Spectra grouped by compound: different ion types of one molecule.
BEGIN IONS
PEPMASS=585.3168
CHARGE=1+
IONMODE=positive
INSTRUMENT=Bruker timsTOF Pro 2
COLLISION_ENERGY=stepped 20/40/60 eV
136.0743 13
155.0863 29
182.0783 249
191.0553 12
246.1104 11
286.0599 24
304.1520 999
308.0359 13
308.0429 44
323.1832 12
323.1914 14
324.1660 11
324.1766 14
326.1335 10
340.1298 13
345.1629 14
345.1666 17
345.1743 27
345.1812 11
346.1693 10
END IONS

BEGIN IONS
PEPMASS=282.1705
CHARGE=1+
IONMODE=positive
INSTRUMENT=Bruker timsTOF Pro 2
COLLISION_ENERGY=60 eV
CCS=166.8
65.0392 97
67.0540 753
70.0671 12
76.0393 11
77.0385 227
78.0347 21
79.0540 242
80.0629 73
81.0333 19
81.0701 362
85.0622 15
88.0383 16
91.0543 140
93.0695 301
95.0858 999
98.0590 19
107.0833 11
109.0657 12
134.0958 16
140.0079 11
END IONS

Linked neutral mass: 281.1638 from 585.3168 as [2M+Na]+; 281.1632 from 282.1705 as [M+H]+
Question: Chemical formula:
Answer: C15H23NO4
Question: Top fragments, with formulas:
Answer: from the [2M+Na]+ precursor, 304.1520 C15H23NNaO4+, 182.0783 C7H13NNaO3+
Question: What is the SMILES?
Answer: O=C(O)CN(C(=O)CC1=CCCCC1)C1CCOCC1
